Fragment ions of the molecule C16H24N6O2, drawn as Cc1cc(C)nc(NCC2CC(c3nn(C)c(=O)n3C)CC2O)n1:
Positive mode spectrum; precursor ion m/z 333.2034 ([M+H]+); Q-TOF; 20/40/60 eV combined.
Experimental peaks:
        peak          m/z    intensità assegnazione
===================================================
           1       67.029           26
           2       77.039           90        C6H5+
           3       79.054           90        C6H7+
           4       94.066           81       C6H8N+
           5       95.060           23      C5H7N2+
           6      106.065           26
           7      107.061          149      C6H7N2+
           8      108.081           24
           9      114.067           92     C4H8N3O+
          10      119.061           28      C7H7N2+
          11      120.068           23      C7H8N2+
          12      124.087          134     C6H10N3+
          13      126.067           96     C5H8N3O+
          14      135.092           87     C8H11N2+
          15      136.087          645     C7H10N3+
          16      164.082           59    C8H10N3O+
          17      177.090           34
          18      192.114          582   C10H14N3O+
          19      315.193          340   C16H23N6O+
          20      333.204         1000  C16H25N6O2+
Collision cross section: 187.4
